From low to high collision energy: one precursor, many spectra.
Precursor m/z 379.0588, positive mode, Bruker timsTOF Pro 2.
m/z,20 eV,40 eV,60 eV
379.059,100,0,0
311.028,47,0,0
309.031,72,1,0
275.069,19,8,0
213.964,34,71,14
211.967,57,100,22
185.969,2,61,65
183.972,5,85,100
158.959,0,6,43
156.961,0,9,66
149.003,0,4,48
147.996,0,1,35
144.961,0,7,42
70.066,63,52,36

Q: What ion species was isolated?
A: [M+H]+
Q: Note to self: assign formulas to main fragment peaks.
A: 309.031 C13H11Cl2N4O+, 275.069 C13H12ClN4O+, 144.961 C6H3Cl2+, 70.066 C4H8N+
Q: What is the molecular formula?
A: C14H12Cl2N8O
Q: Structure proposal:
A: O=C(c1cnnn1-c1cccc(Cl)c1Cl)N1CCCC1c1nnn[nH]1
